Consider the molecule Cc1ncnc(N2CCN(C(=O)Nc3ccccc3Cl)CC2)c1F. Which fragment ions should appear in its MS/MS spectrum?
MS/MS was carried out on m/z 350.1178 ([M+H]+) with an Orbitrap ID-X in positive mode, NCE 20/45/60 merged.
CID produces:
350.1172: 886 / 223.0990: 195 / 197.1197: 1000 / 181.0884: 106 / 180.0931: 49
154.0774: 412 / 137.0394: 28 / 134.0712: 42 / 128.0617: 155 / 127.0665: 161
113.0509: 84 / 85.0759: 53 / 71.0602: 60 / 70.0650: 124 / 56.0495: 32
42.0339: 26
